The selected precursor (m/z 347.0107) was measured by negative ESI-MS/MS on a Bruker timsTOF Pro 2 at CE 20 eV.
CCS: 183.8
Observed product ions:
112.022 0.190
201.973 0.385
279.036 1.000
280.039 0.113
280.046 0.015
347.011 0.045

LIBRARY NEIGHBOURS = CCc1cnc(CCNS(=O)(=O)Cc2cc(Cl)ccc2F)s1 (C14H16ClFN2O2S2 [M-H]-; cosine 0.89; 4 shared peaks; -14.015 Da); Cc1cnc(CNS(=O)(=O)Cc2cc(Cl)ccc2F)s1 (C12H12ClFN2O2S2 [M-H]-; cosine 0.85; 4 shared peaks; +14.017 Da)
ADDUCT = [M-H]-
CANDIDATE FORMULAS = C13H11ClF6S (+1.6 ppm), C7H13ClF4N2O5S (+2.9 ppm), C13H14ClFN2O2S2 (+3.0 ppm); 142 CHNOPSFCl formulas within 10 ppm
FORMULA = C13H14ClFN2O2S2
FRAGMENTS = 201.973 C7H5ClNO2S-, 112.022 C5H6NS-
GROUPS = sulfonamide; benzene ring; thiazole; aryl fluoride; aryl chloride
NAME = 1-(5-chloro-2-fluorophenyl)-N-[2-(5-methyl-1,3-thiazol-2-yl)ethyl]methanesulfonamide
SMILES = Cc1cnc(CCNS(=O)(=O)Cc2cc(Cl)ccc2F)s1
